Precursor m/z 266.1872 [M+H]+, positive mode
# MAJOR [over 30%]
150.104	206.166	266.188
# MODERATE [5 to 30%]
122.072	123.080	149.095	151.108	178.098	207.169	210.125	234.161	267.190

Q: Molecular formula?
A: C14H23N3O2
Q: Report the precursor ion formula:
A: C14H24N3O2+
Q: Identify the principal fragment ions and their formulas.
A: 234.161 C13H20N3O+, 210.125 C10H16N3O2+, 206.166 C12H20N3+, 150.104 C8H12N3+, 122.072 C6H8N3+
Q: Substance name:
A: methyl 3-(2,2-dimethylpropyl)-5H,6H,7H,8H,9H-[1,2,4]triazolo[4,3-a]azepine-7-carboxylate
Q: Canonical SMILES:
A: COC(=O)C1CCc2nnc(CC(C)(C)C)n2CC1
Q: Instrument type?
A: Bruker timsTOF Pro 2
Q: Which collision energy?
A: 40 eV
Q: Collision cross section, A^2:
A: 163.4
